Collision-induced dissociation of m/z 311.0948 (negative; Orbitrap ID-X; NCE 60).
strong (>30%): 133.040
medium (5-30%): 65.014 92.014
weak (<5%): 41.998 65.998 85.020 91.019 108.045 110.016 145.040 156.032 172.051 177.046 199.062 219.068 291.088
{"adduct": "[M-H]-", "formula": "C16H13FN4O2", "precursor_ion": "C16H12FN4O2-", "fragments": "199.062 C10H7N4O-, 108.045 C6H6NO-", "smiles": "Oc1cccc(Nc2ncc(F)c(Nc3cccc(O)c3)n2)c1"}
